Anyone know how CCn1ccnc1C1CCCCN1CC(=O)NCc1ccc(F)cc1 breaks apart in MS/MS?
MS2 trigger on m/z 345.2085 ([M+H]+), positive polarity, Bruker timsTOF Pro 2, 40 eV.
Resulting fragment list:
69.0458 22, 96.0814 1000, 97.0776 317,
98.0969 29, 109.0455 132, 135.0922 22,
163.1239 64, 192.1502 81, 249.1407 725
CCS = 186.4
